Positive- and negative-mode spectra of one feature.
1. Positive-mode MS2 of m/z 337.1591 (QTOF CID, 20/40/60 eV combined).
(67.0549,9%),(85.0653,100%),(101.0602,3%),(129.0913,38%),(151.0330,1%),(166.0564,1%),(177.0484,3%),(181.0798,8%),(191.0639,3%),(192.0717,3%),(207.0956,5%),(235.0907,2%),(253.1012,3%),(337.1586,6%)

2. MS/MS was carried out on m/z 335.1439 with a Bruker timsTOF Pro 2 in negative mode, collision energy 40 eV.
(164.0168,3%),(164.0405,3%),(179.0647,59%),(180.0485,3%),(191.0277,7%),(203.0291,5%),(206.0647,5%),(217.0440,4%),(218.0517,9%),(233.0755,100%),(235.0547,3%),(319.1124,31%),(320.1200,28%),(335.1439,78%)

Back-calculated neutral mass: 336.1518 from 337.1591 as [M+H]+, 336.1512 from 335.1439 as [M-H]-.
Formula: C17H24N2O3S
Fragments: from the [M+H]+ precursor, 207.0956 C11H15N2S+, 181.0798 C9H13N2S+, 129.0913 C7H13O2+, 85.0653 C5H9O+, 67.0549 C5H7+
Smiles: C1CCC(COC(C)C(=O)Nc2cc(C(C)(C)C)sc2C#N)O1
